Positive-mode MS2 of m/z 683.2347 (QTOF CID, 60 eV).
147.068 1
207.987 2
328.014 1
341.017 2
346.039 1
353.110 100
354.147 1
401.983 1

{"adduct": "[2M+Na]+", "formula": "C18H14N6O", "fragments": "353.110 C18H14N6NaO+", "smiles": "Cc1cc(Oc2ccc(-n3cncn3)cc2)nc(-c2ccccn2)n1"}
